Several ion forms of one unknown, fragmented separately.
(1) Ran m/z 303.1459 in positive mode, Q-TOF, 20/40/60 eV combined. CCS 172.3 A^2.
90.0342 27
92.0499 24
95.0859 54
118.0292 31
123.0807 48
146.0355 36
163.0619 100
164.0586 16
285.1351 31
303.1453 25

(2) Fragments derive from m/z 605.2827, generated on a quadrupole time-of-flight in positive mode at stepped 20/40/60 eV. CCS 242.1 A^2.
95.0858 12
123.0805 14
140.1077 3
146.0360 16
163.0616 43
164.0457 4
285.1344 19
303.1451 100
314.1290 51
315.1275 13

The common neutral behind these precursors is 302.1386 from 303.1459 as [M+H]+; 302.1377 from 605.2827 as [2M+H]+.
Neutral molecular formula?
C15H18N4O3
Note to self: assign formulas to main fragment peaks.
from the [M+H]+ precursor, 285.1351 C15H17N4O2+, 163.0619 C7H7N4O+, 146.0355 C7H4N3O+, 123.0807 C8H11O+, 95.0859 C7H11+
Molecule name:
2-(1H-1,2,3-benzotriazole-5-amido)-2-methylcyclohexane-1-carboxylic acid
Resolved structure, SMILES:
CC1(NC(=O)c2ccc3[nH]nnc3c2)CCCCC1C(=O)O
